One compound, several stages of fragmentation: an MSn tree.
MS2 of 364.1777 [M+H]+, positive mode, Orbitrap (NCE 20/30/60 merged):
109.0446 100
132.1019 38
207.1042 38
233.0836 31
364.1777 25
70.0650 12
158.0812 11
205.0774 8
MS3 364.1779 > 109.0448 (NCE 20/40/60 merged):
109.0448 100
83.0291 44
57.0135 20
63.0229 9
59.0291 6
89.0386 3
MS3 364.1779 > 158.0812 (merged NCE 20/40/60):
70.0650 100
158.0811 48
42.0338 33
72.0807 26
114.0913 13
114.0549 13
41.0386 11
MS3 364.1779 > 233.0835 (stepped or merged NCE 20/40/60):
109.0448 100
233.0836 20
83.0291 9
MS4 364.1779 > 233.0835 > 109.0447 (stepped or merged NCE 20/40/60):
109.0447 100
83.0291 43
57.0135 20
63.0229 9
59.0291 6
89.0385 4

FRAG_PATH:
C17H23FN5O3+ -(C10H17N5O3)-> C7H6F+
C17H23FN5O3+ -(C10H11FN4)-> C7H12NO3+
C17H23FN5O3+ -(C6H13NO2)-> C11H10FN4O+ -(C4H4N4O)-> C7H6F+
{"formula": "C17H22FN5O3", "smiles": "OCC1CN(C(=O)Nc2nnn(Cc3cccc(F)c3)c2C)CC(C)O1"}
